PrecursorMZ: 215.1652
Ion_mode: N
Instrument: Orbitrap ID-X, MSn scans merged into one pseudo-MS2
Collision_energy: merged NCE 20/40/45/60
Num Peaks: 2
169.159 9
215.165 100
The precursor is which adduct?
[M-H]-
Mass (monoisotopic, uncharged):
216.1725
Which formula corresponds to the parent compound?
C12H24O3
Major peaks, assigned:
169.159 C11H21O-
Neutral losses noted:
CH2O2 (formic acid (or H2O + CO)) to 169.159
Biosynthesis-based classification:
Fatty acids; Fatty Acids and Conjugates
What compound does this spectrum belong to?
12-Hydroxydodecanoic acid
Can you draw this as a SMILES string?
C(CCO)CCCCCCCCC(=O)O
Documented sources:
Pinus radiata
